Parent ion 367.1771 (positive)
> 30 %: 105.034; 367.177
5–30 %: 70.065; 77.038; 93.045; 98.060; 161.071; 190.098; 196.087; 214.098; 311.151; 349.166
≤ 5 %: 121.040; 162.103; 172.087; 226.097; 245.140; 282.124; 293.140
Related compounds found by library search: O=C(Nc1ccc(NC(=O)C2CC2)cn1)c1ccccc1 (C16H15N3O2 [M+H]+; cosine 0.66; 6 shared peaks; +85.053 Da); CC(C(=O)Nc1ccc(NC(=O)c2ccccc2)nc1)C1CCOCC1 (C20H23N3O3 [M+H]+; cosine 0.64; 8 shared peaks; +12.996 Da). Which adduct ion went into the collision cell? [M+H]+. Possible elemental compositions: C20H22N4O3 (+1.7 ppm), C15H28FN2O5P (-5.9 ppm), C13H19FN10O2 (+5.9 ppm), C15H20F2N8O (-8.2 ppm); 65 CHNOPSFCl formulas within 10 ppm. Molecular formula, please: C20H22N4O3. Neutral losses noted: H2O (water) to 349.166. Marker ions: 105.034 = benzoyl, 77.038 = phenyl, 70.065 = pyrrolinium (proline/pyrrolidine immonium). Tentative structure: CCC(=O)N1CCC(C(=O)Nc2ccc(NC(=O)c3ccccc3)nc2)C1. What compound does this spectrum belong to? N-(6-benzamidopyridin-3-yl)-1-propanoylpyrrolidine-3-carboxamide. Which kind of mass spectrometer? Bruker timsTOF Pro 2. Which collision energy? 20/40/60 eV combined. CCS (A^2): 194.2.
